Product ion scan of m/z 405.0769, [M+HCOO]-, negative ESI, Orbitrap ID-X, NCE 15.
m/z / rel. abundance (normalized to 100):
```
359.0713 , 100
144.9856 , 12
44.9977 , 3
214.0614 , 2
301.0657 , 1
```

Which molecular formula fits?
C17H14ClFN4O2
Q: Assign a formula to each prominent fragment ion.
359.0713 C17H13ClFN4O2-, 144.9856 C6H3ClFO-
Degrees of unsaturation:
12
Candidate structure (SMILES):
O=C(COc1ccc(F)cc1Cl)NCc1ccc(-n2ccnc2)nc1
